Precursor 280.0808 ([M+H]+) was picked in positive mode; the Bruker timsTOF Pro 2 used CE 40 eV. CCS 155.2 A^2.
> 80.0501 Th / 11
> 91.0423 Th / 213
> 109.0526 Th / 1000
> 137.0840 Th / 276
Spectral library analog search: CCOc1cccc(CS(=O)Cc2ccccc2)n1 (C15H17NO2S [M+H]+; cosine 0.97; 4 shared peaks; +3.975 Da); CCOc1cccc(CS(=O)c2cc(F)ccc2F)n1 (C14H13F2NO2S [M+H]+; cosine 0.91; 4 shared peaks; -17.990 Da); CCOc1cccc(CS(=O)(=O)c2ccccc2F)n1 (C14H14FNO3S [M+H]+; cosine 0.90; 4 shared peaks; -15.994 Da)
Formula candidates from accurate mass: C8H14ClN5O4 (+0.3 ppm), C14H14FNO2S (+2.1 ppm), C14H17NOS2 (-5.9 ppm), C11H12F3NO4 (+6.0 ppm), C8H16F3NO4S (-6.1 ppm); 29 CHNOPSFCl formulas within 10 ppm
Deduce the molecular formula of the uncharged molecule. C14H14FNO2S
Elucidated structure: CCOc1cccc(CS(=O)c2cccc(F)c2)n1
